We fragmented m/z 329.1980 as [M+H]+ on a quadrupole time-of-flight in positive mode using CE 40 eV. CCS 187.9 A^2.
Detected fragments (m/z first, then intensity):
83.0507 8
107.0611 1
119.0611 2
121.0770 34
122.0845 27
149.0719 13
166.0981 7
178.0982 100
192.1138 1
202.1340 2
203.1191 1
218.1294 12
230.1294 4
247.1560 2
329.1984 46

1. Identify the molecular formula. C18H24N4O2
2. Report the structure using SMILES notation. CC1(C(=O)NC2C3CN(C(=O)C4CCCc5nccn54)CC32)CC1
